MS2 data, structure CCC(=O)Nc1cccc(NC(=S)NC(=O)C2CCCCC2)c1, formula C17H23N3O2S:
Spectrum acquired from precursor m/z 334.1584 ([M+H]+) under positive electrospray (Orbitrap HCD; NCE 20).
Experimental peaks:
(83.0853,6) <C6H11+>; (128.1068,37) <C7H14NO+>;
(165.1022,13) <C9H13N2O+>; (207.0590,24) <C10H11N2OS+>;
(224.0857,100) <C10H14N3OS+>; (334.1593,11) <C17H24N3O2S+>
